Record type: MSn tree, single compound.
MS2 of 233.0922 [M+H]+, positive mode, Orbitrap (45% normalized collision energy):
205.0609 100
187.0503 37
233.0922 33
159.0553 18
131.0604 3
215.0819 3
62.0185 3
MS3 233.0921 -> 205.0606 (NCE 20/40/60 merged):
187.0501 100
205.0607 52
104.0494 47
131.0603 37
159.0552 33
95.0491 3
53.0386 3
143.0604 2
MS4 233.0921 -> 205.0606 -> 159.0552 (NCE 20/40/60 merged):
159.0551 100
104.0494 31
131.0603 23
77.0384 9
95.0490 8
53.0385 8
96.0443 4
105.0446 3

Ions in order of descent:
C12H13N2O3+ -(C2H4)-> C10H9N2O3+ -(CH2O2)-> C9H7N2O+
Neutral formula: C12H12N2O3
Chemical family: Diazanaphthalenes / Naphthyridines
What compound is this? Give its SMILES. CCn1cc(C(=O)O)c(=O)c2ccc(C)nc21
Name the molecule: nalidixic acid
